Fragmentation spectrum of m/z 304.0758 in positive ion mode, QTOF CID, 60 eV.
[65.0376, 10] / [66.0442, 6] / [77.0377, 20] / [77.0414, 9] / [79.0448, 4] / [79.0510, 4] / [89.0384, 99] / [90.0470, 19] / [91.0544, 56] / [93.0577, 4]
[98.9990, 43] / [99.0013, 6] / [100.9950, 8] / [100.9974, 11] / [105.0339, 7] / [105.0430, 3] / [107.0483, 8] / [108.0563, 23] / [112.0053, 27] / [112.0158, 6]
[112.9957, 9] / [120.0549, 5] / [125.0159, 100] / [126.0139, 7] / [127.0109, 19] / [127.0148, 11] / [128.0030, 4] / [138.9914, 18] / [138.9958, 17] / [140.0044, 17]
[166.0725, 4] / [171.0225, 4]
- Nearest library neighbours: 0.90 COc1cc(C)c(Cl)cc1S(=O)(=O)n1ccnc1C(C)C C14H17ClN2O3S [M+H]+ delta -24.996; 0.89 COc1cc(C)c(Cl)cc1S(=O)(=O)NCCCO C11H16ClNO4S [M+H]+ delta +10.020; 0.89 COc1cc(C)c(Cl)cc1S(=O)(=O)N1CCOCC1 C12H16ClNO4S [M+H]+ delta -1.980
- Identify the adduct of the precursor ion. [M+H]+
- Neutral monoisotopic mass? 303.0696
- Formulas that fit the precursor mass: C14H11ClFN5 (-0.6 ppm), C13H18ClNO3S (-3.5 ppm), C12H15FNO5P (+4.4 ppm); 52 CHNOPSFCl formulas within 10 ppm
- What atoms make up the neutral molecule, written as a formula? C13H18ClNO3S
- Fragment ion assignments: 138.9958 C7H4ClO+; 125.0159 C7H6Cl+; 112.9957 C4H3NOS+; 91.0544 C7H7+; 90.0470 C7H6+; 89.0384 C7H5+; 77.0377 C6H5+; 65.0376 C5H5+
- Characteristic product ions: 125.0159 = chlorobenzyl, 77.0377 = phenyl
- Enter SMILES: COc1cc(C)c(Cl)cc1S(=O)(=O)NC1CCCC1
